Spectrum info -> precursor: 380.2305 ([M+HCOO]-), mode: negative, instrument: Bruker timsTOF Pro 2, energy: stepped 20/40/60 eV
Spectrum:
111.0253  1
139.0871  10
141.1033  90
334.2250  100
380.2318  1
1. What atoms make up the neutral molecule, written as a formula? C17H29N5O2
2. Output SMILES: CC(=O)NC1CCCN(C(=O)NCC(C)Cn2nc(C)cc2C)C1
